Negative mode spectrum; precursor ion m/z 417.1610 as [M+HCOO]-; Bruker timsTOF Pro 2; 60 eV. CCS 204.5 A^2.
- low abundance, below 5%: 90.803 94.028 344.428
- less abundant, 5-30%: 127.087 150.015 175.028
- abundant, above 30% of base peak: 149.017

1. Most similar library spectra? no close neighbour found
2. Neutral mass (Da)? 372.1620
3. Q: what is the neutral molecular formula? C19H24N4O2S
4. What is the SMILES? NC(=O)C1CCCN(C(=O)C2CCN(c3nc4ccccc4s3)CC2)C1
